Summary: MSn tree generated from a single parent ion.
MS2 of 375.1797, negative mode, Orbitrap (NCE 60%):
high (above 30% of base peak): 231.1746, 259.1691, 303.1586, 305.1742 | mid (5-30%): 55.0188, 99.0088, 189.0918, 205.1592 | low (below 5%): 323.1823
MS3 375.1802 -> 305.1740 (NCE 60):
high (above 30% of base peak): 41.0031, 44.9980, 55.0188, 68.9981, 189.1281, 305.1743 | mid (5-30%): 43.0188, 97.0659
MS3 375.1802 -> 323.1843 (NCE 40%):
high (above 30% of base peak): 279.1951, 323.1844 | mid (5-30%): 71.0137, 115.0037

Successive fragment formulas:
C21H27O6- -(C3H2O2)-> C18H25O4-
C21H27O6- -(C3O)-> C18H27O5-
Q: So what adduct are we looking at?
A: [M-H]-
Q: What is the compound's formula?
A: C21H28O6
Q: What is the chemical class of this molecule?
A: Organoheterocyclic compounds / Naphthopyrans
Q: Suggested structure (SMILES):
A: CC12CCC3C(C)(C)C(O)CCC3(C)C1Cc1c(oc(C(=O)O)cc1=O)O2
